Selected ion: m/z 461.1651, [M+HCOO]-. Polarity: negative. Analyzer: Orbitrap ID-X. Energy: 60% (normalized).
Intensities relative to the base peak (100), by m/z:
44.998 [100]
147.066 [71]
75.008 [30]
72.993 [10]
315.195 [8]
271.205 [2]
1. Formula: C19H28O10
2. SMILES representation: CCC(C)(O)C(O)C(=O)OCc1ccc(OC2OC(CO)C(O)C(O)C2O)cc1
